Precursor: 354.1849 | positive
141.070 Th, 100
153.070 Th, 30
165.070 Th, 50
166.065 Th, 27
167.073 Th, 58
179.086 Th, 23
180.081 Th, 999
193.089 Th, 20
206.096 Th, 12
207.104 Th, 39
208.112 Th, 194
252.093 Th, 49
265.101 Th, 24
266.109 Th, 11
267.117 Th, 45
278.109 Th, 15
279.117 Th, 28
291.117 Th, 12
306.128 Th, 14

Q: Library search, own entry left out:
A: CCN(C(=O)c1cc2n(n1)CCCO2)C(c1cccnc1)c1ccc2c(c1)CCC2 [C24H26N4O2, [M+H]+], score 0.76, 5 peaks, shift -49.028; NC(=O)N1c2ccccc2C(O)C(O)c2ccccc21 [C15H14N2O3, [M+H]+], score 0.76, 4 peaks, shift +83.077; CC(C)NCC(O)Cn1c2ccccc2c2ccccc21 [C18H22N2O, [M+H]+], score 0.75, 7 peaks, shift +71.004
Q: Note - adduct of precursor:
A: [M+H]+
Q: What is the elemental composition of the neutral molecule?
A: C25H23NO
Q: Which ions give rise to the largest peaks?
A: 208.112 C15H14N+, 180.081 C13H10N+, 167.073 C12H9N+, 165.070 C13H9+, 141.070 C11H9+
Q: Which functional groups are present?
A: alcohol, secondary amine, benzene ring, pyrrolidine
Q: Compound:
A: (R)-DI-2-NAPHTHYLPROLINOL
Q: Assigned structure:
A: OC(c1ccc2ccccc2c1)(c1ccc2ccccc2c1)C1CCCN1
Q: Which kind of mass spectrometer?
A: Orbitrap ID-X
Q: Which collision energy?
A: NCE 60
